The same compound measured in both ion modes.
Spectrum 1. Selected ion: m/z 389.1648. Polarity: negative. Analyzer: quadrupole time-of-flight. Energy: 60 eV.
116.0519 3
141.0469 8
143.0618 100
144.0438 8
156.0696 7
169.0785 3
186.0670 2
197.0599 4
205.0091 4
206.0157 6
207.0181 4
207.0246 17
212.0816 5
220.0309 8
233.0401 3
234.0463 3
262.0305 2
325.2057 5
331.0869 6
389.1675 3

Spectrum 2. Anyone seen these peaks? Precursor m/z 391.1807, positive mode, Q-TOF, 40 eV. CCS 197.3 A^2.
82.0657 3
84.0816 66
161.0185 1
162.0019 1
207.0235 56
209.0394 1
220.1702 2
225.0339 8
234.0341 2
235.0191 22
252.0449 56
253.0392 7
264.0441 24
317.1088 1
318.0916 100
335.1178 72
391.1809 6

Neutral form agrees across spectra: 390.1721 from 389.1648 as [M-H]-, 390.1734 from 391.1807 as [M+H]+.
{"formula": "C19H26N4O3S", "fragments": "from the [M+H]+ precursor, 335.1178 C15H19N4O3S+, 318.0916 C15H16N3O3S+, 84.0816 C5H10N+, 82.0657 C5H8N+", "smiles": "C1CN(C(C)(C)C)CCC1NC(=O)c1nccc2c(S(N)(=O)=O)cccc12"}
